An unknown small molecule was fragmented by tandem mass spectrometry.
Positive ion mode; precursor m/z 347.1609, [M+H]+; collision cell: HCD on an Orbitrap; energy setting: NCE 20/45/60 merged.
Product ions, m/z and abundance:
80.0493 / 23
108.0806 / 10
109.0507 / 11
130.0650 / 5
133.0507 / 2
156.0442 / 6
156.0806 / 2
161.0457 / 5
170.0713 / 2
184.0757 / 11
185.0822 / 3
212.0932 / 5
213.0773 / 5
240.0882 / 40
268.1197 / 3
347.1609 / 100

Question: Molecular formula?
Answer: C19H18N6O
Question: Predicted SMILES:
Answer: CC1=C(C(=O)Nc2ccccc2C)C(c2cccnc2)n2ncnc2N1
